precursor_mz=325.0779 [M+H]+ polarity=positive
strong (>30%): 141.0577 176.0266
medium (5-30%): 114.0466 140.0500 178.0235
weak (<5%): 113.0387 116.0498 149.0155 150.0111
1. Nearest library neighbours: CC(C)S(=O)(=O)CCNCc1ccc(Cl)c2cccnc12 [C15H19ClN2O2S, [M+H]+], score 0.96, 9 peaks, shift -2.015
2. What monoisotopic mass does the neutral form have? 324.0699
3. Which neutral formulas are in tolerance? C15H17ClN2O2S (+2.2 ppm), C11H10F2N8S (-3.4 ppm), C17H18Cl2O2 (+6.9 ppm), C12H12F4N2O4 (-8.3 ppm); 94 CHNOPSFCl formulas within 10 ppm
4. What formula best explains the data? C15H17ClN2O2S
5. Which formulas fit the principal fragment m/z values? 176.0266 C10H7ClN+, 141.0577 C10H7N+, 140.0500 C10H6N+
6. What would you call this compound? 4-[(5-chloroquinolin-8-yl)methyl]-2-methyl-1lambda6-thiomorpholine-1,1-dione
7. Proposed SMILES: CC1CN(Cc2ccc(Cl)c3cccnc23)CCS1(=O)=O
8. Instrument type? Bruker timsTOF Pro 2
9. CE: 60 eV
10. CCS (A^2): 168.6
